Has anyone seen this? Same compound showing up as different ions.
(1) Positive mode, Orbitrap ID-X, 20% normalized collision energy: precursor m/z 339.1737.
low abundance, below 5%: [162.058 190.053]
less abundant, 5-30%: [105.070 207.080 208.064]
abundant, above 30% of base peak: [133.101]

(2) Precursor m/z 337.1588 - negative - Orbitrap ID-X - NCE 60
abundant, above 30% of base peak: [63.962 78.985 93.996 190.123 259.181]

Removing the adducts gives 338.1664 from 339.1737 as [M+H]+, 338.1661 from 337.1588 as [M-H]-.
Q: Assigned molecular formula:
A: C17H26N2O3S
Q: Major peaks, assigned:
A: from the [M-H]- precursor, 259.181 C16H23N2O-, 190.123 C12H16NO-, 93.996 CH4NO2S-, 78.985 CH3O2S-, 63.962 O2S-
Q: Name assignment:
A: 1-methanesulfonyl-N-[1-(4-methylphenyl)propyl]piperidine-3-carboxamide
Q: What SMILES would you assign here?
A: CCC(NC(=O)C1CCCN(S(C)(=O)=O)C1)c1ccc(C)cc1
